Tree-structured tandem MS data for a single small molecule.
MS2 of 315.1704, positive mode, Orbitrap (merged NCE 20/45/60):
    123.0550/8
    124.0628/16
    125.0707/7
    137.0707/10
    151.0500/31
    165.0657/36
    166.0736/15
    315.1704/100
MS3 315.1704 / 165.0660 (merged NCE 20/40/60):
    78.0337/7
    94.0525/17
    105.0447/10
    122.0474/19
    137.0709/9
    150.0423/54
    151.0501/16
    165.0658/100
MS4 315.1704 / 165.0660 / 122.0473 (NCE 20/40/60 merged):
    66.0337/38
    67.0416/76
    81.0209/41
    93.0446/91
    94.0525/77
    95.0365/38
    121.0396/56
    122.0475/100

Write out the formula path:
C18H23N2O3+, minus C10H14O gives C8H9N2O2+, minus C2H3O gives C6H6N2O+
- Adduct: [M+H]+
- Which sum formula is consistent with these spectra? C18H22N2O3
- Elucidated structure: COc1ccc(NC(=O)COc2ccc(C(C)(C)C)cc2)cn1
